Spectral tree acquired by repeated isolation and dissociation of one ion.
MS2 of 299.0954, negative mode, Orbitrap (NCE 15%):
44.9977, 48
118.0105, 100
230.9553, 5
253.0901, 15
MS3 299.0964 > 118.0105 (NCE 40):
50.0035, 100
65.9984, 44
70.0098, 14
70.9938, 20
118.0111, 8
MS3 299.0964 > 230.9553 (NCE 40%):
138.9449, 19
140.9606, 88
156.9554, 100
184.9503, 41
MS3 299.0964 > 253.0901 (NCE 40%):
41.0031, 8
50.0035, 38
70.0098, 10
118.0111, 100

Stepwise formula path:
C12H13F2N4O3- -(C8H11N3O2)-> C4H2F2NO-
C12H13F2N4O3- -(CH2O2)-> C11H11F2N4O-
Question: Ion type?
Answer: [M+HCOO]-
Question: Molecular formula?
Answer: C11H12F2N4O
Question: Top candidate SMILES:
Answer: CCc1cc(NCc2cc(C(F)F)on2)ncn1
